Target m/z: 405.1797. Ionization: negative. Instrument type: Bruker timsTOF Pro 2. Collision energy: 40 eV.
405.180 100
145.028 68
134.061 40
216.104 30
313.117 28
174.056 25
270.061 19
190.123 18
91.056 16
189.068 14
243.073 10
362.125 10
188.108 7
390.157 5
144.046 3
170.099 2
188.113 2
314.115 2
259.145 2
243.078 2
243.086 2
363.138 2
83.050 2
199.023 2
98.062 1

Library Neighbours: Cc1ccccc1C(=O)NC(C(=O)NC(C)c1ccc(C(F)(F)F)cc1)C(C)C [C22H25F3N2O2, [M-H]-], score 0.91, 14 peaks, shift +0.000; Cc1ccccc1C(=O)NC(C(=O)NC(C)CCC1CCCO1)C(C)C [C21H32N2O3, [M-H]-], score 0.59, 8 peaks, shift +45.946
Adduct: [M-H]-
Neutral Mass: 406.1868
Candidate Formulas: C22H25F3N2O2 (+0.4 ppm), C12H23F5N8O2 (+1.4 ppm), C18H31ClF4O3 (-6.9 ppm); 115 CHNOPSFCl formulas within 10 ppm
Formula: C22H25F3N2O2
Smiles: C(C)(NC(=O)C(NC(=O)c1ccccc1C)C(C)C)c1cccc(C(F)(F)F)c1
